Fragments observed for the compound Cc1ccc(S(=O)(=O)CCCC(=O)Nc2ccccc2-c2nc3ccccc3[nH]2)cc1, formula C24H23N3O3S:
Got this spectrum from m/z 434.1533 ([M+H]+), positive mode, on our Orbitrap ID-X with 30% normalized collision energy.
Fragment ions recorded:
210.1025 100; 197.0629 14; 434.1543 11; 225.0580 11; 243.0686 8; 99.0913 3
